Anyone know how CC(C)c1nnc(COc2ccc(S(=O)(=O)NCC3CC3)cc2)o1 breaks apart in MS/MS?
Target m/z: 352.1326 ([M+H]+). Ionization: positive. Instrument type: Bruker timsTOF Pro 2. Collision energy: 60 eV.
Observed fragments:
69.045|6
71.051|9
75.024|21
77.039|7
84.069|41
89.039|6
91.042|6
91.055|6
92.050|10
93.034|15
102.035|19
111.056|32
120.045|12
126.080|100
130.029|65
137.071|19
146.048|11
147.056|11
165.103|16
179.119|8
CCS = 189.8
